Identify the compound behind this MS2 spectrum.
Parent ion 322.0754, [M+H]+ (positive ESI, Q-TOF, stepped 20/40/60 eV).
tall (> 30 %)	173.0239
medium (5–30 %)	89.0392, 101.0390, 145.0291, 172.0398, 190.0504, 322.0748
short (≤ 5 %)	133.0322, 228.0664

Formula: C15H15NO5S
Smiles: CC1(NC(=O)c2cc3ccccc3oc2=O)CCS(=O)(=O)C1
